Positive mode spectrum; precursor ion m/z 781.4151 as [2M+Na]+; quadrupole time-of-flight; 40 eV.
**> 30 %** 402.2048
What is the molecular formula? C24H29NO3
